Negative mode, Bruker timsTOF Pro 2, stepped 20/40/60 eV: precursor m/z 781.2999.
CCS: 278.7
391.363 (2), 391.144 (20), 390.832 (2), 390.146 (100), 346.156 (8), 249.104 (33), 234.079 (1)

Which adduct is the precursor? [2M-H]-
Monoisotopic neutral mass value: 391.1532
What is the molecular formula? C22H21N3O4
Any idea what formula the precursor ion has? C44H41N6O8-
Structure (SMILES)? COc1ccc(-c2nn(-c3ccccc3)cc2C(=O)N2CCC(C(=O)O)C2)cc1
